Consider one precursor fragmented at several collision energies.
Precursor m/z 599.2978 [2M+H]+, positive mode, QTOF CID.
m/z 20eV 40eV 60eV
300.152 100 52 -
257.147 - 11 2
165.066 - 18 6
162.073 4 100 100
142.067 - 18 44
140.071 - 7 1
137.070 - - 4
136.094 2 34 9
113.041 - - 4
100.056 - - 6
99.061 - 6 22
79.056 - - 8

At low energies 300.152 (C14H20F2N3O2+) dominates the spectrum; 162.073 (C7H10F2NO+) does so at high energies.
Q: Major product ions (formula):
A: 300.152 C14H20F2N3O2+, 165.066 C8H9N2O2+, 162.073 C7H10F2NO+, 142.067 C7H9FNO+, 136.094 C6H12F2N+, 99.061 C6H8F+
Q: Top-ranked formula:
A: C14H19F2N3O2
Q: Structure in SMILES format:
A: Cc1noc(C2CC2)c1NC(=O)N1CCCC(F)(F)CC1
